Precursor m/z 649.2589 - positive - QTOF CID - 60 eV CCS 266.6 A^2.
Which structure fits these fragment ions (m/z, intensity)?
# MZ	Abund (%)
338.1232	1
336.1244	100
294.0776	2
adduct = [2M+Na]+
formula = C15H23NO4S
fragments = 336.1244 C15H23NNaO4S+
smiles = C1CC1(CO)CN(C)S(=O)(=O)c1ccc(OC(C)C)cc1
